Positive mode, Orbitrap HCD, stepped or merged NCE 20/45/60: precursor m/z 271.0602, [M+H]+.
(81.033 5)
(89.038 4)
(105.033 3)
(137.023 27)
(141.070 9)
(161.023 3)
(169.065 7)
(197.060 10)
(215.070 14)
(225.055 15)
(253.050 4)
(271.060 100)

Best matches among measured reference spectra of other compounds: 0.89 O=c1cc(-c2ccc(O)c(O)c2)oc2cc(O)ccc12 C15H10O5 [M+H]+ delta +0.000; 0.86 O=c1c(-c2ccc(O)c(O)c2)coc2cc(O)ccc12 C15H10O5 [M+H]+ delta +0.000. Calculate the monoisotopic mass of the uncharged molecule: 270.0528. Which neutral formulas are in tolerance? C15H10O5 (+0.4 ppm), C8H16ClN2O4P (-2.6 ppm), C9H16Cl2N2O3 (-3.2 ppm), C12H11FO6 (-3.9 ppm), C8H7F5N4O (-4.0 ppm); 19 CHNOPSFCl formulas within 5 ppm. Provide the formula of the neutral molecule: C15H10O5. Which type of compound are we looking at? Phenylpropanoids and polyketides / Aurone flavonoids. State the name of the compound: Sulfuretin. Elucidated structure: O=C1C(=Cc2ccc(O)c(O)c2)Oc2cc(O)ccc21. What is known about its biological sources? Toxicodendron vernicifluum, Dalbergia odorifera, Astragalus microcephalus and others.
